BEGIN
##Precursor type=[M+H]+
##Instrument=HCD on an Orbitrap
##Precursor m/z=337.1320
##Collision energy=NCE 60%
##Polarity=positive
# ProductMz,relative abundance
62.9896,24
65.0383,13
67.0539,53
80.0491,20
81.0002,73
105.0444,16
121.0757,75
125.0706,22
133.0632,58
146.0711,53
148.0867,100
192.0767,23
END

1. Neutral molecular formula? C15H20N4O3S
2. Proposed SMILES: c1c(C)nc2cc(C)nn2c1C(=O)NC(C)C1(S(C)(=O)=O)CC1
